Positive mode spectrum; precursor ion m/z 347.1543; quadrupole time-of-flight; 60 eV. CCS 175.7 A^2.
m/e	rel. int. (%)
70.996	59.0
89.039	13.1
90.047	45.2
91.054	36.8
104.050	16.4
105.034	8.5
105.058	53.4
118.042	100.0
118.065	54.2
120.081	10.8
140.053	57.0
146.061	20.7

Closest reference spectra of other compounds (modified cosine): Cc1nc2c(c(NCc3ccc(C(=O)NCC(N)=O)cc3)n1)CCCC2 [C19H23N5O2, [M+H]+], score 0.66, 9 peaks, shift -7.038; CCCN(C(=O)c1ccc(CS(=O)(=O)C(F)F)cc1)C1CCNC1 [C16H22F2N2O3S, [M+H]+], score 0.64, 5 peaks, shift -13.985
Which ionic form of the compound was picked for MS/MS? [M+H]+
Elemental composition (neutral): C17H22N4O2S
Fragment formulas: 140.053 C7H10NS+; 118.065 C8H8N+; 105.058 C7H7N+
SMILES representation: CC(C)c1nc(CNCc2ccc(C(=O)NCC(N)=O)cc2)cs1
Assigned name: 2-({4-[({[2-(propan-2-yl)-1,3-thiazol-4-yl]methyl}amino)methyl]phenyl}formamido)acetamide
